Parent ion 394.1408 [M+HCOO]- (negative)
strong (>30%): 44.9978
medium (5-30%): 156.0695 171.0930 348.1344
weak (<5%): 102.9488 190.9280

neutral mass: 349.1426
formula: C20H19N3O3
fragments: 348.1344 C20H18N3O3-, 171.0930 C11H11N2-, 44.9978 CHO2-
rdbe: 13
smiles: Cn1nccc1-c1ccc(CCNC(=O)c2ccc3c(c2)OCO3)cc1
instrument: Orbitrap ID-X
collision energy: merged NCE 15/20/60
